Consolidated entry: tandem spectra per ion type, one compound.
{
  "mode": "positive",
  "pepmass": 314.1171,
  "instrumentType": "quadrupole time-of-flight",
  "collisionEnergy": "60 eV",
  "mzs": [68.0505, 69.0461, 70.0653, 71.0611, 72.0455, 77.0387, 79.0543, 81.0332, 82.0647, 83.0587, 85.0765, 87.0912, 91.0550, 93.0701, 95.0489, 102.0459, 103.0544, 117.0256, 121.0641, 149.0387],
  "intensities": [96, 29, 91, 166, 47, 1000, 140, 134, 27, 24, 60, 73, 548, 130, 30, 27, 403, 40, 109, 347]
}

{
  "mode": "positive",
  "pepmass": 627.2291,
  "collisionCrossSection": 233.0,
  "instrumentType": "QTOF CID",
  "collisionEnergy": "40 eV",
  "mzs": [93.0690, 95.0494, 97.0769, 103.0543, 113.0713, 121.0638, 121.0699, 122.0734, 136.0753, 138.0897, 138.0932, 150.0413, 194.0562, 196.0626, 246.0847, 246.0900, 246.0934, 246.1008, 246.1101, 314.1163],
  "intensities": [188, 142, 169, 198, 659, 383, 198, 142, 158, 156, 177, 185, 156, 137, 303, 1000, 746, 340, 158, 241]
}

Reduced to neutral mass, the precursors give 313.1098 from 314.1171 as [M+H]+; 313.1109 from 627.2291 as [2M+H]+.
Question: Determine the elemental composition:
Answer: C13H19N3O4S
Question: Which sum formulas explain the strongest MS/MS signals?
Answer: from the [2M+H]+ precursor, 314.1163 C13H20N3O4S+, 246.0900 C9H16N3O3S+, 121.0638 C8H9O+, 113.0713 C5H9N2O+, 103.0543 C8H7+
Question: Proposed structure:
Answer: C1(c2ccco2)CCCN1S(=O)(=O)N1CCNC(=O)C1C
